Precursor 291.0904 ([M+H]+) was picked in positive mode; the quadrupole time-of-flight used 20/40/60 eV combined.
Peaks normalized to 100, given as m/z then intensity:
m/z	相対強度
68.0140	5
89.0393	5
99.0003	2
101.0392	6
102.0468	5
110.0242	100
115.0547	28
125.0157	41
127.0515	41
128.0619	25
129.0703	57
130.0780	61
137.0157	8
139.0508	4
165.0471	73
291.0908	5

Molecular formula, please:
C15H15ClN2O2
Which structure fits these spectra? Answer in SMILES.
Cc1ocnc1C(=O)NCC1(c2ccccc2Cl)CC1
